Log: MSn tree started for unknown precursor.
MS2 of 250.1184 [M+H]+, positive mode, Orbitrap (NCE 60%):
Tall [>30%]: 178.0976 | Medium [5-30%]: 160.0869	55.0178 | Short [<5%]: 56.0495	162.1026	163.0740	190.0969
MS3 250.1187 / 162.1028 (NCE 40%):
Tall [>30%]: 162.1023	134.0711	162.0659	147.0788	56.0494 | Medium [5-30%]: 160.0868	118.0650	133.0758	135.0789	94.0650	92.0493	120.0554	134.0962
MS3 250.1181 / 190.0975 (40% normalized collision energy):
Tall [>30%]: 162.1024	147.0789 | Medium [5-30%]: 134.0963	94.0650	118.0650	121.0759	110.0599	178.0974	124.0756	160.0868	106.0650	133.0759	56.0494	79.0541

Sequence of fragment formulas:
C12H16N3O3+, minus C3H4O3 gives C9H12N3+
C12H16N3O3+, minus C2H4O2 gives C10H12N3O+
formula	C12H15N3O3
smiles	C(Cn1c(=O)cc(C)c2c(C)n(C)nc21)C(=O)O
